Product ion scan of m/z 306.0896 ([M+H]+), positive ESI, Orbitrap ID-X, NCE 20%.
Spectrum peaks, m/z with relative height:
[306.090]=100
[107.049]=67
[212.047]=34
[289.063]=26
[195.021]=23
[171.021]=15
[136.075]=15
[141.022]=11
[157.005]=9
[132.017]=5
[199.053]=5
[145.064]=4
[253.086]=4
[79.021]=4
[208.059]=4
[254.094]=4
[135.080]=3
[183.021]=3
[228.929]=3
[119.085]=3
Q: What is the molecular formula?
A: C16H16ClNO3
Q: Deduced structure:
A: Oc1ccc(C2CNCCc3c2cc(O)c(O)c3Cl)cc1
Q: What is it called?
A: fenoldopam
